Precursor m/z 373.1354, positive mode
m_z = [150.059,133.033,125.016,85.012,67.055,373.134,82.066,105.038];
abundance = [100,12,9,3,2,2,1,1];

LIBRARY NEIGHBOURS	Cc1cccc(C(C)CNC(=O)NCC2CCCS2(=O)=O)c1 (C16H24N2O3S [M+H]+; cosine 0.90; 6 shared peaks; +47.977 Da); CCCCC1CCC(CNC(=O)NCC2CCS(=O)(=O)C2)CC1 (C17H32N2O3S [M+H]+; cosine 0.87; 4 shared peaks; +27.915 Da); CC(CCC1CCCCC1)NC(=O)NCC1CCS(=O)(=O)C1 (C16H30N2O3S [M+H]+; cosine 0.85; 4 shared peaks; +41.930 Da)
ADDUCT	[M+H]+
CANDIDATE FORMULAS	C17H25ClN2O3S (+1.8 ppm), C23H17FN2O2 (+1.9 ppm), C12H25N2O9P (-4.4 ppm), C10H19F3N8O2S (-6.1 ppm), C9H22Cl2N10O2 (-6.2 ppm); 111 CHNOPSFCl formulas within 10 ppm
FORMULA	C17H25ClN2O3S
FRAGMENTS	150.059 C5H12NO2S+; 133.033 C5H9O2S+; 125.016 C7H6Cl+
SMILES	CC(C)C(CNC(=O)NCC1CCCS1(=O)=O)c1ccc(Cl)cc1
INSTRUMENT	Bruker timsTOF Pro 2
COLLISION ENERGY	20/40/60 eV combined
CCS	179.1
